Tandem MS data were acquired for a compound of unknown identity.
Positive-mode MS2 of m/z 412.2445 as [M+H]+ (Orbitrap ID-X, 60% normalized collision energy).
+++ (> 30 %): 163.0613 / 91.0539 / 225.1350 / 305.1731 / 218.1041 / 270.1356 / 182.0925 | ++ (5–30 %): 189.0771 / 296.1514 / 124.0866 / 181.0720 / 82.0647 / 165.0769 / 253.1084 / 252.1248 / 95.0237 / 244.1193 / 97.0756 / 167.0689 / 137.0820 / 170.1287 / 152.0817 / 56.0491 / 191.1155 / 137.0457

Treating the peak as [M+H]+ leaves a neutral of 412.2445 - 1.0073 = 411.2372 Da.
Filtering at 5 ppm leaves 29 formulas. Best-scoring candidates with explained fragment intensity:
C20H33N3O6 +0.7 ppm, 62%
C21H29N7O2 -2.6 ppm, 93%
C16H32F3N7S -4.8 ppm, 57%
C15H35Cl2N9 -4.9 ppm, 50%
No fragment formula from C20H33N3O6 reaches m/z 163.0613, yet C21H29N7O2 explains it as C7H7N4O+.
Preferred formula C21H29N7O2 -- -2.6 ppm, RDBE 11, strongest fragment support.
Fragment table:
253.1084 C14H13N4O+, loss of C7H17N3O
252.1248 C14H14N5+, loss of C7H16N2O2
218.1041 C10H12N5O+, loss of C11H18N2O
189.0771 C9H9N4O+, loss of C12H21N3O
165.0769 C7H9N4O+, loss of C14H21N3O
163.0613 C7H7N4O+, loss of C14H23N3O
124.0866 C6H10N3+, loss of C15H20N4O2
91.0539 C7H7+, loss of C14H23N7O2; benzyl/tropylium
82.0647 C5H8N+, loss of C16H22N6O2
Assign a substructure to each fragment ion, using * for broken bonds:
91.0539 *Cc1ccccc1
Compound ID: 4-AMINO-N-BENZYL-2-(4-{[(PROPAN-2-YL)CARBAMOYL]METHYL}PIPERAZIN-1-YL)PYRIMIDINE-5-CARBOXAMIDE; molecular formula C21H29N7O2; SMILES N(Cc1ccccc1)C(=O)c1cnc(N2CCN(CC(=O)NC(C)C)CC2)nc1N
